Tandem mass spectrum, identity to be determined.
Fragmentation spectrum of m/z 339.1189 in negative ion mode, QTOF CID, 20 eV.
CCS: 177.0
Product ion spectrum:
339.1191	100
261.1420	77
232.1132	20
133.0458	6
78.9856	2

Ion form [M-H]-; neutral M computed as 339.1189 + 1.0073 = 340.1262.
Formula: C16H21FN2O3S, +1.4 ppm, RDBE 7 (one of 71 candidates at 10 ppm).
Fragment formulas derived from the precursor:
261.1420 C15H18FN2O-, loss of CH2O2S
232.1132 C14H15FNO-, loss of C2H5NO2S
133.0458 C9H6F-, loss of C7H14N2O3S
Fragment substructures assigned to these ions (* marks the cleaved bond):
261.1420 *N1CCCC(C(=O)NC2CCc3cc(F)ccc32)C1
133.0458 *C1CCc2cc(F)ccc21
In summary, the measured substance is CS(=O)(=O)N1CCCC(C(=O)NC2CCc3cc(F)ccc32)C1, of composition C16H21FN2O3S.
